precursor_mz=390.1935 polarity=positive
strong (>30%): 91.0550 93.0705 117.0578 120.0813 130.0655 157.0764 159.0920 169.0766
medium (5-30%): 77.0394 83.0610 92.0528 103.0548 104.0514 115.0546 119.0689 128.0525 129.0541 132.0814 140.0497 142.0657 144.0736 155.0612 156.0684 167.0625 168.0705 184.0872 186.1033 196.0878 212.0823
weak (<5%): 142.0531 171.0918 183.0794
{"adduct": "[M+H]+", "neutral_mass": "389.1852", "formula": "C22H23N5O2", "fragments": "157.0764 C10H9N2+; 130.0655 C9H8N+; 120.0813 C8H10N+", "smiles": "CC(=O)NCc1ccc(CNC(=O)N2Cc3cnn(-c4ccccc4)c3C2)cc1", "instrument": "Bruker timsTOF Pro 2", "collision_energy": "60 eV", "ccs": "181.3"}
